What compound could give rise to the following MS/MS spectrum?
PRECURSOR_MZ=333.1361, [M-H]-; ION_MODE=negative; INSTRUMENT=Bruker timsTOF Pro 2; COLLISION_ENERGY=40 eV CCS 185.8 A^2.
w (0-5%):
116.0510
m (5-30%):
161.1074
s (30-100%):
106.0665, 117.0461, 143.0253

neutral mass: 334.1430
precursor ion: C19H17N4O2-
fragments: 143.0253 C8H3N2O-; 117.0461 C7H5N2-; 106.0665 C7H8N-
formula: C19H18N4O2
rdbe: 13
groups: amide, aniline nitrogen, nitrile, benzene ring
smiles: CN1CCN(C(=O)C(=O)Nc2cccc(C#N)c2)Cc2ccccc21
name: N-(3-cyanophenyl)-2-(1-methyl-2,3,4,5-tetrahydro-1H-1,4-benzodiazepin-4-yl)-2-oxoacetamide
